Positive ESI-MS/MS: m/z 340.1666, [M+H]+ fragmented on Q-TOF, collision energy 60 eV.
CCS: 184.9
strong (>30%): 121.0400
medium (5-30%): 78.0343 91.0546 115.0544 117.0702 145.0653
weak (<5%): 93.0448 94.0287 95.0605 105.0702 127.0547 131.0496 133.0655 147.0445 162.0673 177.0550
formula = C19H21N3O3
smiles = C1CCC(c2ccc3c(c2)OCCCO3)N1C(=O)Nc1cccnc1
